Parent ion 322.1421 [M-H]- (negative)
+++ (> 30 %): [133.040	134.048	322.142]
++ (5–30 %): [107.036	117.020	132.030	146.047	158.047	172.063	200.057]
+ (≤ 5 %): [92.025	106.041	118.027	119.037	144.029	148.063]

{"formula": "C16H17N7O", "fragments": "200.057 C9H6N5O-, 172.063 C8H6N5-, 158.047 C7H4N5-, 146.047 C6H4N5-, 134.048 C5H4N5-, 133.040 C7H5N2O-, 132.030 C5H2N5-, 117.020 C5HN4-", "groups": "lactam, pyridine, imidazole, pyrimidine", "smiles": "c12[nH]cnc1ncnc2NCC1CC(=O)N(C)C1c1cccnc1", "name": "(4S,5R)-1-methyl-4-{[(7H-purin-6-yl)amino]methyl}-5-(pyridin-3-yl)pyrrolidin-2-one", "instrument": "Bruker timsTOF Pro 2", "collision_energy": "40 eV", "ccs": "174.5"}
